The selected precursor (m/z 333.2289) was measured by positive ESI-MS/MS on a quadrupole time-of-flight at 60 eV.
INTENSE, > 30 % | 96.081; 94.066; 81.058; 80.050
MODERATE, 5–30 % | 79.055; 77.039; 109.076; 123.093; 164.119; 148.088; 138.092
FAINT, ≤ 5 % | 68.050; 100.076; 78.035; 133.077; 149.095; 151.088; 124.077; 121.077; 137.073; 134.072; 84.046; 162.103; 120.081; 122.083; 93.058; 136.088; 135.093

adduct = [M+H]+
formula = C18H28N4O2
smiles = Cc1nn(Cc2ncc(C(C)(C)C)o2)c(C)c1C1COCCN1C
